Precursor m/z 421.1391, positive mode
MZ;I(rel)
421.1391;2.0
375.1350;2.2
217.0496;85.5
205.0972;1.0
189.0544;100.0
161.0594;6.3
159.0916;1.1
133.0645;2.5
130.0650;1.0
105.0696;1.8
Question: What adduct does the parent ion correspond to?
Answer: [M+H]+
Question: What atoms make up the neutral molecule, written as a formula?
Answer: C23H20N2O6
Question: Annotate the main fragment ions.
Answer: 217.0496 C12H9O4+; 189.0544 C11H9O3+; 161.0594 C10H9O2+
Question: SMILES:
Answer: Cc1c(CC(=O)NC(Cc2c[nH]c3ccccc23)C(=O)O)c(=O)oc2cc(O)ccc12
Question: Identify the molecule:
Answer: EiM07-20340
Question: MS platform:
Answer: Orbitrap ID-X
Question: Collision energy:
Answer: NCE 15/20/60 merged
